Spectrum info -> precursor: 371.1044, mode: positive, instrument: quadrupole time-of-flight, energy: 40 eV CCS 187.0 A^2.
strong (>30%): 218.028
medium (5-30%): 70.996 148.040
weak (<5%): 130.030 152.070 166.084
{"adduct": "[M+H]+", "neutral_mass": "370.0963", "precursor_ion": "C17H18F3N2O2S+", "fragments": "218.028 C11H8NO2S+", "formula": "C17H17F3N2O2S", "rdbe": "9", "groups": "carboxylic acid; tertiary amine; benzene ring; piperidine; thiazole; trifluoromethyl", "name": "4-(4-{[4-(trifluoromethyl)piperidin-1-yl]methyl}-1,3-thiazol-2-yl)benzoic acid", "smiles": "O=C(O)c1ccc(-c2nc(CN3CCC(C(F)(F)F)CC3)cs2)cc1"}
